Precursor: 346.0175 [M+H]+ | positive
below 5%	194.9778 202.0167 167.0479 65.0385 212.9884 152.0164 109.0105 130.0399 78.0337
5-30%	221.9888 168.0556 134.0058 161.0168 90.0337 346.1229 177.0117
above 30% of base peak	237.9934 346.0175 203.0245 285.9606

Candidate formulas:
C13H13Cl2N3O2S (-1.0 ppm), C9H16NO7PS2 (-1.0 ppm), C10H11Cl2F2N3O4 (+2.2 ppm); 59 CHNOPSFCl formulas within 5 ppm
What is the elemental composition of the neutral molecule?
C13H13Cl2N3O2S
Fragmentation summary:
285.9606 C10H6Cl2N3OS+; 237.9934 C10H6Cl2N3+; 221.9888 C9H5ClN3S+; 168.0556 C10H6N3+; 134.0058 C7H4NS+
Can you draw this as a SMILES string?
C(C)(C)S(=O)(=O)c1ccccc1Nc1nc(Cl)ncc1Cl
Instrument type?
Orbitrap ID-X, MSn scans merged into one pseudo-MS2
Energy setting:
NCE 20/40/45/60 merged
